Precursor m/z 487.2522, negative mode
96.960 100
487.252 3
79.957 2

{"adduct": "[M-H]-", "formula": "C25H41FO6S", "fragments": "96.960 HO4S-", "smiles": "CC(CCC(=O)CF)C1CCC2C3C(O)CC4CC(OS(=O)(=O)O)CCC4(C)C3CCC12C", "instrument": "Orbitrap ID-X", "collision_energy": "NCE 60%"}
